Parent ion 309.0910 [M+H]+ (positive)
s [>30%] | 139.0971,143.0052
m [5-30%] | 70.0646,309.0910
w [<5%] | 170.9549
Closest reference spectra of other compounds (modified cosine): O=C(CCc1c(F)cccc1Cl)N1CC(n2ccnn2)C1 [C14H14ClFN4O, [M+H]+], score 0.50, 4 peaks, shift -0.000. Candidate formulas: C14H14ClFN4O (-1.0 ppm), C7H13F5N6S (-1.7 ppm), C15H12N6S (-2.2 ppm), C12H18FO6P (+4.0 ppm); 35 CHNOPSFCl formulas within 5 ppm. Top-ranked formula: C14H14ClFN4O. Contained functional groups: amide; benzene ring; pyrrolidine; aryl fluoride; aryl chloride. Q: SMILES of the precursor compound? O=C(Cc1c(F)cccc1Cl)N1CCC(n2nccn2)C1. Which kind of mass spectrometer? Orbitrap ID-X. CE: NCE 30%.
